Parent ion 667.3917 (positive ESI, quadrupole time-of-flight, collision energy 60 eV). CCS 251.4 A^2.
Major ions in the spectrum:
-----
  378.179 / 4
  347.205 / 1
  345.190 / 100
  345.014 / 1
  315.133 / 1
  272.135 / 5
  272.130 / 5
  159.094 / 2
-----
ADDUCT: [2M+Na]+
FORMULA: C16H26N4O3
SMILES: CNC(=O)CC1(O)CCCN(C(=O)c2c[nH]nc2C(C)(C)C)C1
